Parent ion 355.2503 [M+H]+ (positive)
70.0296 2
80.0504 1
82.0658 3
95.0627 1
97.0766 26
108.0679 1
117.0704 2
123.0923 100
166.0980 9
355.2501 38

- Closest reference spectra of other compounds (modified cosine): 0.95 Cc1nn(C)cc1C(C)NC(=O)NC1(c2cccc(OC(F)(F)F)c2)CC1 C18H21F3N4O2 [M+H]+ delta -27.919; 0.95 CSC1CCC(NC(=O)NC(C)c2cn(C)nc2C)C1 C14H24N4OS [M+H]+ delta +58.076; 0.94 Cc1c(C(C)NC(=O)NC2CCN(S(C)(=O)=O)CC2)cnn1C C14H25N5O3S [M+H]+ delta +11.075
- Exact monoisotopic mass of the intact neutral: 354.2420
- Suggest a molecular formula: C21H30N4O
- Major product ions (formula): 166.0980 C8H12N3O+, 123.0923 C7H11N2+, 97.0766 C5H9N2+
- SMILES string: Cc1nn(C)cc1C(C)NC(=O)NCC1CC(C(C)C)c2ccccc21
- Which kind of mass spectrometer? Bruker timsTOF Pro 2
- CE: 20/40/60 eV combined
- CCS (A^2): 187.2
